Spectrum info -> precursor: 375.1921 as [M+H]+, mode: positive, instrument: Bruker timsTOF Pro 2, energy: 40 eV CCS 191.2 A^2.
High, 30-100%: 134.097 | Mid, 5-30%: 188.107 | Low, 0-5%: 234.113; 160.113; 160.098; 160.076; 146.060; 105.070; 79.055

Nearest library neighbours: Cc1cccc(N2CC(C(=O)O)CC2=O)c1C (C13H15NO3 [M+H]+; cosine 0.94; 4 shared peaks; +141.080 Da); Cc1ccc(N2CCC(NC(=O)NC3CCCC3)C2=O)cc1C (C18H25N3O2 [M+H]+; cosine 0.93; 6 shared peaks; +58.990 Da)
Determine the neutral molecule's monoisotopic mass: 374.1842
Formulas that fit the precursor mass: C20H26N2O5 (+1.7 ppm), C15H27ClN6O3 (+4.0 ppm), C21H27FN2OS (+5.4 ppm), C14H31ClN2O7 (+7.6 ppm), C16H22N8O3 (+8.9 ppm); 75 CHNOPSFCl formulas within 10 ppm
State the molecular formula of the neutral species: C20H26N2O5
Loss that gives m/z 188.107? C8H13NO4
Give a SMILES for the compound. Cc1cccc(N2CC(C(=O)N(CC(=O)O)C3CCOCC3)CC2=O)c1C
